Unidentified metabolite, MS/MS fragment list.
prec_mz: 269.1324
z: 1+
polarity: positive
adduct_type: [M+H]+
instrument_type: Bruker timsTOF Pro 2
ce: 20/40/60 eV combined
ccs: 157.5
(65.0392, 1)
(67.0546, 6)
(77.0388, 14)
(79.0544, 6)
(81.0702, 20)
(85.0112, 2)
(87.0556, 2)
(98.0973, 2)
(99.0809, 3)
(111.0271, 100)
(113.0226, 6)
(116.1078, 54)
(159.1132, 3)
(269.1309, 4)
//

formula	C13H20N2O2S
smiles	CC(NC(=O)NC1(CO)CCCC1)c1cccs1
name	3-[1-(hydroxymethyl)cyclopentyl]-1-[1-(thiophen-2-yl)ethyl]urea
